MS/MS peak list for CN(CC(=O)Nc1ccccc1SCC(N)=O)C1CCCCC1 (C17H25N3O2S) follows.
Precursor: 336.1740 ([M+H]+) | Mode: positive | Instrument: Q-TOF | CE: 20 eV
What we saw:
intense [>30%]: 126.129, 336.174. moderate [5-30%]: 183.059, 254.096.
